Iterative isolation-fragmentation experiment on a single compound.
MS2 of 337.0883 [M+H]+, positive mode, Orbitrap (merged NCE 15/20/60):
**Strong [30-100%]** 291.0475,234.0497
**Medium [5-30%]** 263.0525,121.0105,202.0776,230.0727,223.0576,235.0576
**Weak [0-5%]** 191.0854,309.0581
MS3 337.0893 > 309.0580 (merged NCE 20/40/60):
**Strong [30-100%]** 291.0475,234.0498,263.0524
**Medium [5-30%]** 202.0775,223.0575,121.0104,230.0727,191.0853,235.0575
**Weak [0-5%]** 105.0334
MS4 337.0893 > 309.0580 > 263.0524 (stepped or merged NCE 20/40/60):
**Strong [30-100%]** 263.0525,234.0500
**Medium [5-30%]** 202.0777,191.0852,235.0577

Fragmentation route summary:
C20H17O3S+ -(C2H4)-> C18H13O3S+ -(CH2O2)-> C17H11OS+
Formula	C20H16O3S
Smiles	CCOC(=O)c1c(-c2ccccc2)cc(-c2ccccc2)sc1=O
